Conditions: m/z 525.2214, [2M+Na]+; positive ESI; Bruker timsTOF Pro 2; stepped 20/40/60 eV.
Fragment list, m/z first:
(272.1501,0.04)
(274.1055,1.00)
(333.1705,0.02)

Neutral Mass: 251.1158
Formula: C13H17NO4
Precursor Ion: C26H34N2NaO8+
Rdbe: 6
